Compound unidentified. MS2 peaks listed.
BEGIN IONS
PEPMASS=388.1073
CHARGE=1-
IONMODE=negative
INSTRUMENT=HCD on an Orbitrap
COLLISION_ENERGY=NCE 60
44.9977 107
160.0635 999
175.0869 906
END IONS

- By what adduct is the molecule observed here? [M+HCOO]-
- Molecular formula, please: C18H18ClN3O2
- Translate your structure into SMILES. CN1C(=O)CCc2cc(NC(=O)NCc3ccc(Cl)cc3)ccc21
